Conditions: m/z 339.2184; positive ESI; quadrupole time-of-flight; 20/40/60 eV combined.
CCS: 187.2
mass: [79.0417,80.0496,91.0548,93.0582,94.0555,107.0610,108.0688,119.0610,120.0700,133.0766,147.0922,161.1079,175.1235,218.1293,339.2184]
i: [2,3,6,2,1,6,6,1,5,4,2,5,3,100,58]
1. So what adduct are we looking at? [M+H]+
2. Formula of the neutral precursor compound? C20H26N4O
3. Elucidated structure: CN(Cc1ccccc1)C(=O)NCC1CCN(c2ccncc2)CC1
4. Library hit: 3-benzyl-3-methyl-1-{[1-(pyridin-4-yl)piperidin-4-yl]methyl}urea
